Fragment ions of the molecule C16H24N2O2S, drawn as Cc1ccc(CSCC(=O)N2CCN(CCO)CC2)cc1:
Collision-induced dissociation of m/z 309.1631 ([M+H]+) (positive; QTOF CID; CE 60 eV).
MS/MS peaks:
+++ [> 30 %]: 105.0706 | ++ [5–30 %]: 77.0392; 79.0550; 103.0546
